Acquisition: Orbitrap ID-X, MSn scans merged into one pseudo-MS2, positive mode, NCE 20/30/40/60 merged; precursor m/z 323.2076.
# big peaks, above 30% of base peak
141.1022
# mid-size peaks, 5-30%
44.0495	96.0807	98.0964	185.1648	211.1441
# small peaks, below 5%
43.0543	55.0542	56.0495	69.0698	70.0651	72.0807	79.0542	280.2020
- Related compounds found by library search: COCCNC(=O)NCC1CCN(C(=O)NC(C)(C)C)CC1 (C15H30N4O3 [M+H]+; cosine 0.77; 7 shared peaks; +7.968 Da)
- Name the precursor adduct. [M+H]+
- Give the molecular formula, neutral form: C16H26N4O3
- What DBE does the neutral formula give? 6
- Which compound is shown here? N-(3,5-dimethyl-1,2-oxazol-4-yl)-3-[(2-methylpropanamido)methyl]piperidine-1-carboxamide
- SMILES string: C1C(CNC(=O)C(C)C)CCCN1C(=O)Nc1c(C)noc1C
